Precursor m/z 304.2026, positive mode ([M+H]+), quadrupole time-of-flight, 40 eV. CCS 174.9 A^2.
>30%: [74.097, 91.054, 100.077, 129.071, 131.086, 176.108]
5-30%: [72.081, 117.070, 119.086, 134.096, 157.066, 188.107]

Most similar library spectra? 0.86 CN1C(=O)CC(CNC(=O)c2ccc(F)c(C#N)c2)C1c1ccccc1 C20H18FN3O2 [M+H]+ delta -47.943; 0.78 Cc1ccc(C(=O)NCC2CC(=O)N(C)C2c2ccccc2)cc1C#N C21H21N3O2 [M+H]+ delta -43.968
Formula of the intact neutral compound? C17H25N3O2
Substructures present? lactam; urea; benzene ring
Propose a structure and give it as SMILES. CC(C)N(C)C(=O)NCC1CC(=O)N(C)C1c1ccccc1
